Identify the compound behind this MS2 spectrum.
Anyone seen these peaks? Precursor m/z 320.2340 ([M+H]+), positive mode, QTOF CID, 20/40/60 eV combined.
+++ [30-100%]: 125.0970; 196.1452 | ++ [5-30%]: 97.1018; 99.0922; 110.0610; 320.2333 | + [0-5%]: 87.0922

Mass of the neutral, [M+H]+ basis: 320.2340 - 1.0073 = 319.2267 Da
Of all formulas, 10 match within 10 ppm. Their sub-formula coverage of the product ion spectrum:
C15H30FN3O3 -1.2 ppm, 100%
C18H29N3O2 +2.3 ppm, 100%
C11H26FN9O +7.2 ppm, 100%
Tied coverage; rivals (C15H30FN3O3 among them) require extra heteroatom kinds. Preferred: C18H29N3O2, +2.3 ppm, RDBE 6.
Main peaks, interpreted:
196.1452 C10H18N3O+, loss of C8H12O
125.0970 C8H13O+, loss of C10H17N3O
110.0610 C6H8NO+, loss of C12H22N2O
99.0922 C5H11N2+, loss of C13H19NO2
97.1018 C7H13+, loss of C11H17N3O2
87.0922 C4H11N2+, loss of C14H19NO2
These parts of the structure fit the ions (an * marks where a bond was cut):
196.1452 *N1CCN(Cc2nc(C)c(C)o2)CC1
125.0970 *C(=O)C1C(C)(C)C1(C)C
110.0610 *Cc1nc(C)c(C)o1
99.0922 *CN1CCN(*)CC1
The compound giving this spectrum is 1-[(4,5-dimethyl-1,3-oxazol-2-yl)methyl]-4-(2,2,3,3-tetramethylcyclopropanecarbonyl)piperazine, C18H29N3O2, SMILES C1(C)(C)C(C(=O)N2CCN(Cc3nc(C)c(C)o3)CC2)C1(C)C.
